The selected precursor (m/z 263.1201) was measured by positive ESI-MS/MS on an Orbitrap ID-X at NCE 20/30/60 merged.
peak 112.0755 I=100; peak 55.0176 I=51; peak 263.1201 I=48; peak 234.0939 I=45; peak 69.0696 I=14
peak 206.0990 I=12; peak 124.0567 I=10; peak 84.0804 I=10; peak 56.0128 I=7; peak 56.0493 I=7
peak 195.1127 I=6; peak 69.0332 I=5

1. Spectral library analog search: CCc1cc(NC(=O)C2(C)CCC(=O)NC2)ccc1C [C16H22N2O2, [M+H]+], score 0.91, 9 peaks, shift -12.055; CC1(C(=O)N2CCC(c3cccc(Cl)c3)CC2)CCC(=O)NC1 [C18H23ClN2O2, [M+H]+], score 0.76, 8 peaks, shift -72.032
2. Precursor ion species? [M+H]+
3. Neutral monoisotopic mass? 262.1129
4. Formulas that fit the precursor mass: C11H16F2N2O3 (-0.3 ppm), C16H19ClO (+1.5 ppm), C12H20FO3P (-2.2 ppm), C8H17F3N2O4 (-4.6 ppm); 11 CHNOPSFCl formulas within 5 ppm
5. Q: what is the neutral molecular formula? C11H16F2N2O3
6. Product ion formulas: 234.0939 C10H14F2NO3+; 206.0990 C9H14F2NO2+; 124.0567 C4H8F2NO+; 112.0755 C6H10NO+; 84.0804 C5H10N+; 69.0696 C5H9+; 56.0128 C2H2NO+; 55.0176 C3H3O+
7. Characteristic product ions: 84.0804 = tetrahydropyridinium (piperidine type)
8. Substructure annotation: amide; lactam
9. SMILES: CC1(C(=O)N2CC(OC(F)F)C2)CCC(=O)NC1
